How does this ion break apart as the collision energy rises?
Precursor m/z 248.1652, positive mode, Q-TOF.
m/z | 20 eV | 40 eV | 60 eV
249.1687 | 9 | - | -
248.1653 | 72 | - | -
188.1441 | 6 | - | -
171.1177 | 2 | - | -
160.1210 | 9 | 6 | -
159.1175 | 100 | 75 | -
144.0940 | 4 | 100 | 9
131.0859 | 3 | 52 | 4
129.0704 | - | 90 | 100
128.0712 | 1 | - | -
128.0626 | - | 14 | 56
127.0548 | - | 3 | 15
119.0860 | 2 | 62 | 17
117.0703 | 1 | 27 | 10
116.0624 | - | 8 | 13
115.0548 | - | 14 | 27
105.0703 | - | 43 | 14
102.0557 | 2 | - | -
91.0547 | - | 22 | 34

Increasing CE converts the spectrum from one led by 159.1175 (C12H15+) to one led by 129.0704 (C10H9+).
- Precursor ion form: [M+H]+
- Fragmentation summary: 159.1175 C12H15+; 144.0940 C11H12+; 131.0859 C10H11+; 129.0704 C10H9+; 128.0626 C10H8+; 127.0548 C10H7+; 119.0860 C9H11+; 117.0703 C9H9+
- What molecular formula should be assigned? C15H21NO2
- Any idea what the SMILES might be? Cc1cccc(C2CCCN2CCC(=O)O)c1C
- Compound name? 3-[2-(2,3-dimethylphenyl)pyrrolidin-1-yl]propanoic acid
